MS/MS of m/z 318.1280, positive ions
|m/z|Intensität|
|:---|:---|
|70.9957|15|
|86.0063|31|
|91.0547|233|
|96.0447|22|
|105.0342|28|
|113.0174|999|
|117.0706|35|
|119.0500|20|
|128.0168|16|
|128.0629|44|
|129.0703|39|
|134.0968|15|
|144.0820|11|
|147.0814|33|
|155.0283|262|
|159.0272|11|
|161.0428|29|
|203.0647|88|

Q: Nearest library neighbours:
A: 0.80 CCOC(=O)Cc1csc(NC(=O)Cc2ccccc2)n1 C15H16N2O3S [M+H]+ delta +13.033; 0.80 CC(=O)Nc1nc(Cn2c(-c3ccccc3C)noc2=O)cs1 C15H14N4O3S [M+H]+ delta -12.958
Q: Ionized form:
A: [M+H]+
Q: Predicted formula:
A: C16H19N3O2S
Q: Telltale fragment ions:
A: 91.0547 = benzyl/tropylium
Q: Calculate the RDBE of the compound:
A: 9
Q: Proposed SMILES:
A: CC(=O)Nc1nc(CNC2CCOC2c2ccccc2)cs1
Q: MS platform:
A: Bruker timsTOF Pro 2
Q: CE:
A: 40 eV
Q: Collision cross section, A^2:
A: 174.5
